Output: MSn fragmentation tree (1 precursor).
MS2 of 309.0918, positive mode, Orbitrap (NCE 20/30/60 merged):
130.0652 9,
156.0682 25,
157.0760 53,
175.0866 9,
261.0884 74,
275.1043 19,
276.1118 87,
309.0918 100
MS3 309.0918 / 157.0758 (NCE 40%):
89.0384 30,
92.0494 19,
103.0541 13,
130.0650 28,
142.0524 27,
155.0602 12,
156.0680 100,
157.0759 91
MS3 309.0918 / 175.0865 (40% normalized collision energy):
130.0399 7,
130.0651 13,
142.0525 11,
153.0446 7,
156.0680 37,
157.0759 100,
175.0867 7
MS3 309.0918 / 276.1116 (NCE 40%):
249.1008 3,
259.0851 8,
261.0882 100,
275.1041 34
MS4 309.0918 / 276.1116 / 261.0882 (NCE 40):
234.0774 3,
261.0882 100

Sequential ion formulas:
C15H13N6S+, minus C5H4N4S gives C10H9N2+
C15H13N6S+, minus HS gives C15H12N6+, minus CH3 gives C14H9N6+
Question: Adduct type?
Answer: [M+H]+
Question: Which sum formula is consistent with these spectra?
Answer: C15H12N6S
Question: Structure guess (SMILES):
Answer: Cc1nc2ccccc2nc1CSc1ncnc2nc[nH]c12
